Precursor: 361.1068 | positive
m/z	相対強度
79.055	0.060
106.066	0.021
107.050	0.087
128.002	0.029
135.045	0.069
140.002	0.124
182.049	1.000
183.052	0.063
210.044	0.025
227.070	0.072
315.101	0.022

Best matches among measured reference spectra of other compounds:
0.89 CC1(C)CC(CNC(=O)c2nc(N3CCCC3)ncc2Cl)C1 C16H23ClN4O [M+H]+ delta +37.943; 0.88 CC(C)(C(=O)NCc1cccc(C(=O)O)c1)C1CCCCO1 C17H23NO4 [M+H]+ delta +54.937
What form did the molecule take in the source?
[M+H]+
Chemical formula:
C17H17ClN4O3
Annotate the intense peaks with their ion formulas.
182.049 C8H9ClN3+, 140.002 C5H3ClN3+, 135.045 C8H7O2+, 107.050 C7H7O+, 79.055 C6H7+
Write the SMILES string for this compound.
O=C(NC(C(=O)O)c1ccccc1)c1nc(N2CCCC2)ncc1Cl
Which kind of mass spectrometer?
Bruker timsTOF Pro 2
Which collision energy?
40 eV
Collision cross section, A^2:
186.2
